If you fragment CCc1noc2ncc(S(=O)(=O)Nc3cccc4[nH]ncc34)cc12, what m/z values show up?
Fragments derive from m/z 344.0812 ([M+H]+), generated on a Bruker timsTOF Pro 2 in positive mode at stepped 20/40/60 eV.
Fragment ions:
[79.042,6%] | [105.045,11%] | [106.053,22%] | [116.037,4%] | [132.056,10%] | [133.064,100%] | [316.050,34%] | [344.081,25%]
